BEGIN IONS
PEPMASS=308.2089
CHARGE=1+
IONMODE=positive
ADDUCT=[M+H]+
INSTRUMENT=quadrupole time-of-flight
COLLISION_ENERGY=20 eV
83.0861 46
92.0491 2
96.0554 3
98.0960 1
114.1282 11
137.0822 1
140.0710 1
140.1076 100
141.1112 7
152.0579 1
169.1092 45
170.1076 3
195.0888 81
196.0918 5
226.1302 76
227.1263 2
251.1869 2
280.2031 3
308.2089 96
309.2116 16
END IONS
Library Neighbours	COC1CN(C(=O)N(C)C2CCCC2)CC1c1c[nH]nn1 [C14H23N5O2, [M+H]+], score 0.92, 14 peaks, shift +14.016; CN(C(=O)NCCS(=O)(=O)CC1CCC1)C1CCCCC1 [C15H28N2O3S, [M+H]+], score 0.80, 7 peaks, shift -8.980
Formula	C15H25N5O2
Smiles	COC1CN(C(=O)N(C)C2CCCCC2)CC1c1c[nH]nn1
Name	rac-(3R,4R)-N-cyclohexyl-3-methoxy-N-methyl-4-(1H-1,2,3-triazol-4-yl)pyrrolidine-1-carboxamide
